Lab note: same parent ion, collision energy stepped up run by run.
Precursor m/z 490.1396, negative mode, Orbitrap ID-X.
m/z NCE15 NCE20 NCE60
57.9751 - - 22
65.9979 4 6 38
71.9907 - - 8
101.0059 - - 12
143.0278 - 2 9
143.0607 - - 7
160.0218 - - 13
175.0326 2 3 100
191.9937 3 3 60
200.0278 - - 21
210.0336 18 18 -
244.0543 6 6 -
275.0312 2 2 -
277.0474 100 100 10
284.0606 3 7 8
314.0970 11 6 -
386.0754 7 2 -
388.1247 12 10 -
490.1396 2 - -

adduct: [M-H]-
fragments: 314.0970 C16H16N3O2S-, 277.0474 C13H13N2OS2-, 210.0336 C8H8N3O2S-
formula: C25H25N5O2S2
smiles: CCC(Sc1nc(=O)cc(N)n1CCc1ccccc1)C(=O)Nc1nc(-c2ccccc2)cs1
